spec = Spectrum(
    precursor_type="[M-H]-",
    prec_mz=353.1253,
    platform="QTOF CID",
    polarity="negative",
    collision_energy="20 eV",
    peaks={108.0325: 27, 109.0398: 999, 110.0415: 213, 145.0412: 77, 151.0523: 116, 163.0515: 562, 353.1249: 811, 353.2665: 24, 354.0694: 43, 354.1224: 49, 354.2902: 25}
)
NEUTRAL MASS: 354.1328
PRECURSOR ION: C18H17N4O4-
FRAGMENTS: 163.0515 C8H7N2O2-; 151.0523 C7H7N2O2-; 145.0412 C8H5N2O-; 109.0398 C5H5N2O-
FORMULA: C18H18N4O4
GROUPS: amide; methoxy; benzene ring; pyridine
SMILES: COc1ccc(-c2noc(CCCC(=O)Nc3ccncc3O)n2)cc1
